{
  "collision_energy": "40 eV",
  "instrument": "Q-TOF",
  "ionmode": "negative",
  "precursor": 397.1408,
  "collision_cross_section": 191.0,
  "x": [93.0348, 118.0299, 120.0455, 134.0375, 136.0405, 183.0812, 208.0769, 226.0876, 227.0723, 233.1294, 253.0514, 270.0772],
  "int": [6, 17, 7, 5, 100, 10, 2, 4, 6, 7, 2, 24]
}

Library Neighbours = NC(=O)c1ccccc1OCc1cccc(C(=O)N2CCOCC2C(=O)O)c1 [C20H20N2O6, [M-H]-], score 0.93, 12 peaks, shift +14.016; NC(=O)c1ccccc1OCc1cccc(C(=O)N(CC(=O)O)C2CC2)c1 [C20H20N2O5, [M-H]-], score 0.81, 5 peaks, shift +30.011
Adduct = [M-H]-
Neutral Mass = 398.1478
Candidate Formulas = C21H22N2O6 (+0.7 ppm), C14H27FN4O4S2 (+5.8 ppm), C22H20F2N2O3 (+9.7 ppm); 141 CHNOPSFCl formulas within 10 ppm
Formula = C21H22N2O6
Name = 2-(4-{3-[(2-carbamoylphenoxy)methyl]benzoyl}morpholin-2-yl)acetic acid
Smiles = C(=O)(c1cccc(COc2ccccc2C(N)=O)c1)N1CCOC(CC(=O)O)C1
